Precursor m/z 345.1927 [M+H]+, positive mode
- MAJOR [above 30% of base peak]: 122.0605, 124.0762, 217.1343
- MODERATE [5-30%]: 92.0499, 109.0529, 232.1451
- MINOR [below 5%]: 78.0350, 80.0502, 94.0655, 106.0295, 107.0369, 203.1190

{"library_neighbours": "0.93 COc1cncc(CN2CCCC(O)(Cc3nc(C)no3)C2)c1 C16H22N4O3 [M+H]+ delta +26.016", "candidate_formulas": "C18H24N4O3 (+1.7 ppm), C15H31ClF2N2S (-3.0 ppm), C17H29ClN2O3 (-3.6 ppm); 43 CHNOPSFCl formulas within 10 ppm", "formula": "C18H24N4O3", "precursor_ion": "C18H25N4O3+", "fragments": "217.1343 C13H17N2O+; 124.0762 C7H10NO+; 122.0605 C7H8NO+; 92.0499 C6H6N+", "rdbe": "9", "groups": "alcohol, methoxy, tertiary amine, pyridine, piperidine", "smiles": "COc1cncc(CN2CCCC(O)(Cc3nc(C4CC4)no3)C2)c1", "instrument": "Bruker timsTOF Pro 2", "collision_energy": "40 eV", "ccs": "182.2"}
